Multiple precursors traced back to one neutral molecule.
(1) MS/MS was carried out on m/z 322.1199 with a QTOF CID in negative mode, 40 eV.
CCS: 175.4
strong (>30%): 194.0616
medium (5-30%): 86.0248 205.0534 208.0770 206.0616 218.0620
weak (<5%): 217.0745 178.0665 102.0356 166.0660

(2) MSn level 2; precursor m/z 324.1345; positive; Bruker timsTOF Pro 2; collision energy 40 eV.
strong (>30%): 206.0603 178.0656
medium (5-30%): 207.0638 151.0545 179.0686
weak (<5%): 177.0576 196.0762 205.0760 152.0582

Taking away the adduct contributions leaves 323.1272 from 322.1199 as [M-H]-; 323.1272 from 324.1345 as [M+H]+.
Formula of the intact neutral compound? C18H17N3O3. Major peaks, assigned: from the [M-H]- precursor, 208.0770 C14H10NO-, 206.0616 C14H8NO-, 205.0534 C14H7NO-, 194.0616 C13H8NO-, 86.0248 C3H4NO2-. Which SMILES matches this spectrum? CNC(=O)C(O)CNC(=O)c1ccccc1-c1ccccc1C#N.
